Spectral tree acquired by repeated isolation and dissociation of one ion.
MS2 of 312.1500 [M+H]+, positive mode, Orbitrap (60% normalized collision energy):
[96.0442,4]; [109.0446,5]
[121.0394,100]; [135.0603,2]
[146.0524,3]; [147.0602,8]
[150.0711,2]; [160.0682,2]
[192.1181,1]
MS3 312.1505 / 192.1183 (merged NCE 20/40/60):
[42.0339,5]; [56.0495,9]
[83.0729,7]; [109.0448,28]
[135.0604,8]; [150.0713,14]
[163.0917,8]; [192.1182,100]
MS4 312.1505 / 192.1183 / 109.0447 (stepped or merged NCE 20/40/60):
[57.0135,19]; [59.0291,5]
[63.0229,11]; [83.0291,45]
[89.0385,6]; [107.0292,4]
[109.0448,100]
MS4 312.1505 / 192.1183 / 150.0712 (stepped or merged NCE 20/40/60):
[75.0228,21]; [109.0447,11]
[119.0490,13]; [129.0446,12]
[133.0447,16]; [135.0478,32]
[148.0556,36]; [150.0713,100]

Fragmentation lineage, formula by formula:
C18H19FN3O+, minus C6H4N2O gives C12H15FN+, minus C3H6 gives C9H9FN+
Elemental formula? C18H18FN3O. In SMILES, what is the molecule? O=C(Nc1ccncc1)N1CCC(=Cc2ccccc2F)CC1.
